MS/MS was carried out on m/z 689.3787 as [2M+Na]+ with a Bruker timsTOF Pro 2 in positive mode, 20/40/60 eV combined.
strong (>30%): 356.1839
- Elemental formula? C19H27NO4
- Interpreted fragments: 356.1839 C19H27NNaO4+
